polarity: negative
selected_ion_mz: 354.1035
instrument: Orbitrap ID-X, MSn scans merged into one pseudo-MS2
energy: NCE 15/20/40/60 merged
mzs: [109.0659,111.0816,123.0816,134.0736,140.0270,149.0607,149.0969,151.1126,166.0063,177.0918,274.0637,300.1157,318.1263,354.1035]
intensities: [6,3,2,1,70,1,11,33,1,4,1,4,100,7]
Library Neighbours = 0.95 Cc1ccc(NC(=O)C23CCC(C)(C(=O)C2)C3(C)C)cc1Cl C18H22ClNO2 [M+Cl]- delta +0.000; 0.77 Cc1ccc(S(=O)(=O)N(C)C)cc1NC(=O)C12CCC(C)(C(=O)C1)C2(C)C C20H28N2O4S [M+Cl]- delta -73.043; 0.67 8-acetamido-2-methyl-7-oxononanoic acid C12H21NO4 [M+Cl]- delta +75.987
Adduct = [M+Cl]-
Neutral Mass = 319.1339
Formula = C18H22ClNO2
Fragments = 318.1263 C18H21ClNO2-; 300.1157 C18H19ClNO-; 177.0918 C11H13O2-; 151.1126 C10H15O-; 149.0969 C10H13O-; 140.0270 C7H7ClN-; 109.0659 C7H9O-
Name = N-(3-chloro-2-methylphenyl)-4,7,7-trimethyl-3-oxobicyclo[2.2.1]heptane-1-carboxamide
Smiles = C12(C)CCC(C(=O)Nc3cccc(Cl)c3C)(CC1=O)C2(C)C
